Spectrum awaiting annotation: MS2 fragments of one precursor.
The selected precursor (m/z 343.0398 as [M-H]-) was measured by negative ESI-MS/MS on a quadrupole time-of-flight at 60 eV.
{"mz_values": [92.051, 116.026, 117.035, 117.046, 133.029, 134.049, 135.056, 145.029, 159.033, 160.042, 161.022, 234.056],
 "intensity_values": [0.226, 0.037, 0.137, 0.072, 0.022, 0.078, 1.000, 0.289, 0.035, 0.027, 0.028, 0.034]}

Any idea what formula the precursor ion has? C16H11N2O5S-
What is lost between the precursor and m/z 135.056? C9H4O4S
Write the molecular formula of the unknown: C16H12N2O5S
How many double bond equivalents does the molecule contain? 12
Report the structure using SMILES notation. NC(=O)c1cccc(NS(=O)(=O)c2ccc3oc(=O)ccc3c2)c1
